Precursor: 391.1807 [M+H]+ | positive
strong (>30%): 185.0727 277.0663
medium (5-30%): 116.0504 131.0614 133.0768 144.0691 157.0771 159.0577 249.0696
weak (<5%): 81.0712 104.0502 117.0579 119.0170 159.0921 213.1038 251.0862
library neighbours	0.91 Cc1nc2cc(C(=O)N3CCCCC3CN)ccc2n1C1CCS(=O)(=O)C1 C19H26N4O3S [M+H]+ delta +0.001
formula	C19H26N4O3S
precursor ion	C19H27N4O3S+
smiles	c12ccc(C(=O)NC3CCCCC3N)cc1nc(C)n2C1CCS(=O)(=O)C1
instrument	Bruker timsTOF Pro 2
collision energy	60 eV
ccs	205.6
